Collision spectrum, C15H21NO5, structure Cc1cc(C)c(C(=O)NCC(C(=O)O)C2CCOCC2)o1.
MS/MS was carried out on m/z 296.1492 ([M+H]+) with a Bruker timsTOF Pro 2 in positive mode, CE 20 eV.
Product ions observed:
278.1392	100
123.0443	91
152.0710	55
139.0757	34
95.0495	15
296.1484	7
140.0711	7
95.0860	3
CCS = 168.7
